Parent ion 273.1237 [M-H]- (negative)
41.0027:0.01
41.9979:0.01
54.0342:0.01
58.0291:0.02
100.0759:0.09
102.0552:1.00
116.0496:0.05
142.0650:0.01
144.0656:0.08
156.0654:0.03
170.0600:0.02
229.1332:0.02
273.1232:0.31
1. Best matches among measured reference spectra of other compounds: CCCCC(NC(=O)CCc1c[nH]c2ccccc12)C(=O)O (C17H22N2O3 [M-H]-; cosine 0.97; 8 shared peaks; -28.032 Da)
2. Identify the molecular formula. C15H18N2O3
3. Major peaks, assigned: 156.0654 C7H10NO3-, 144.0656 C6H10NO3-, 116.0496 C8H6N-, 102.0552 C4H8NO2-, 100.0759 C5H10NO-
4. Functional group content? carboxylic acid; amide; benzene ring; indole
5. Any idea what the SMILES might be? O=C(CCc1c[nH]c2ccccc12)NC(CC)C(=O)O
6. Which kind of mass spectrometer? Orbitrap ID-X
7. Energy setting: merged NCE 20/30/60
